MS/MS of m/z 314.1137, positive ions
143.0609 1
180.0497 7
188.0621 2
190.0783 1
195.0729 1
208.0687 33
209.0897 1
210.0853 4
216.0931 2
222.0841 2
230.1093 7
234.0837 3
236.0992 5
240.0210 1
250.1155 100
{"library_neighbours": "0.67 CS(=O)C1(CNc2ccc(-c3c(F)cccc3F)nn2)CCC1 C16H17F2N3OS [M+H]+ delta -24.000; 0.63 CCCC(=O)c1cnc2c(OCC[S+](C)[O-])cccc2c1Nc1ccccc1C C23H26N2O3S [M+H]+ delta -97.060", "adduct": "[M+H]+", "formula": "C14H17F2N3OS", "name": "2-(difluoromethyl)-N-(1-methanesulfinylpropan-2-yl)-N-methylquinazolin-4-amine", "smiles": "CC(CS(C)=O)N(C)c1nc(C(F)F)nc2ccccc12", "instrument": "Bruker timsTOF Pro 2", "collision_energy": "40 eV", "ccs": "164.9"}
